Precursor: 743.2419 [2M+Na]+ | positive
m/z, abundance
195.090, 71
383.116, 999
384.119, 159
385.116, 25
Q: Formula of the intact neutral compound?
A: C17H20N4O3S
Q: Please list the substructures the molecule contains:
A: sulfone; benzene ring; imidazole
Q: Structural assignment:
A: CCCc1nc(CS(=O)(=O)c2nccn2-c2cc(C)cc(C)c2)no1
Q: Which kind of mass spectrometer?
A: Bruker timsTOF Pro 2
Q: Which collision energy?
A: 20/40/60 eV combined
Q: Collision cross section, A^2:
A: 270.3
